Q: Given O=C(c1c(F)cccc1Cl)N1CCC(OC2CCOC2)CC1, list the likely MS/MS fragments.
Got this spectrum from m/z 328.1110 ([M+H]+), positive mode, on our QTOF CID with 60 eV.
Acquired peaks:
Ion m/z | I | Annotation
--- | --- | ---
74.015 | 23 | C6H2+
108.984 | 77 | C6H2Cl+
128.991 | 469 | C6H3ClF+
156.986 | 999 | C7H3ClFO+
